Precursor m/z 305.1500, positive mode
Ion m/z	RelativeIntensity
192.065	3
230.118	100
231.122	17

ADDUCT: [M+H]+
NEUTRAL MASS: 304.1423
FORMULA: C16H20N2O4
PRECURSOR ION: C16H21N2O4+
SMILES: O=C(O)CNC(=O)c1ccc(CNC(=O)C2CCCC2)cc1
INSTRUMENT: Bruker timsTOF Pro 2
COLLISION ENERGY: 20 eV
CCS: 185.6
